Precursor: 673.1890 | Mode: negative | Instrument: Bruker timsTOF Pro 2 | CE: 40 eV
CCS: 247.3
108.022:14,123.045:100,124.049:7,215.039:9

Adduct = [2M-H]-
Neutral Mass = 337.0984
Formula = C16H19NO5S
Rdbe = 8
Name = N-(4-hydroxyphenyl)-2-(4-methoxyphenoxy)-N-methylethane-1-sulfonamide
Smiles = C(COc1ccc(OC)cc1)S(=O)(=O)N(C)c1ccc(O)cc1
